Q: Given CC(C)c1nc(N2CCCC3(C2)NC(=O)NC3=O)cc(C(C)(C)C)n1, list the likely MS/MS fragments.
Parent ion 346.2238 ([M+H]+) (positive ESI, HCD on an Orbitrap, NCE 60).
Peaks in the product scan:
+++ (above 30% of base peak): m/z 206.1647 [C12H20N3+], 316.1764 [C16H22N5O2+], 330.1928 [C17H24N5O2+], 331.2007 [C17H25N5O2+], 346.2236 [C18H28N5O2+]
